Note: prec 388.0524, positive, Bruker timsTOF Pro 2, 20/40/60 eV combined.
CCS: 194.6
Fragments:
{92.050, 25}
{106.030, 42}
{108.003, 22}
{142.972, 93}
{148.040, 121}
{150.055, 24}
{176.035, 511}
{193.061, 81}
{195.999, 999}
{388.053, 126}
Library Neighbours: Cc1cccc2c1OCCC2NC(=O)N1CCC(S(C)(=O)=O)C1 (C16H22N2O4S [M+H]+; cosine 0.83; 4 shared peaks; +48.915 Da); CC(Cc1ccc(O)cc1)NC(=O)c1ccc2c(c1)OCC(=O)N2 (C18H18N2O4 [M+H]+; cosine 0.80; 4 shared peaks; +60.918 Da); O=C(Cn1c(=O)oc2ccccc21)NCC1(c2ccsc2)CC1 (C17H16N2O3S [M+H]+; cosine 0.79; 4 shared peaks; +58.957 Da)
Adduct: [M+H]+
Formula: C18H14ClN3O3S
Fragments: 195.999 C9H7ClNS+; 193.061 C9H9N2O3+; 176.035 C9H6NO3+; 148.040 C8H6NO2+; 106.030 C6H4NO+
Name: N-[2-(5-chloro-1,3-benzothiazol-2-yl)ethyl]-3-oxo-3,4-dihydro-2H-1,4-benzoxazine-6-carboxamide
Smiles: O=C1COc2ccc(C(=O)NCCc3nc4cc(Cl)ccc4s3)cc2N1
